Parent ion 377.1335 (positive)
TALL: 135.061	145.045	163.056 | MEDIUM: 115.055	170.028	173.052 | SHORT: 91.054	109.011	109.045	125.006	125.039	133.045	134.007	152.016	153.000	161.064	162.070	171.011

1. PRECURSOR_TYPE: [M+H]+
2. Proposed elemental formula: C19H21FN2O3S
3. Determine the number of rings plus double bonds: 10
4. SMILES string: CN(C)S(=O)(=O)c1ccccc1CNC(=O)C1CC1c1ccccc1F
5. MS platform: Bruker timsTOF Pro 2
6. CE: 40 eV
7. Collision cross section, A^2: 185.2
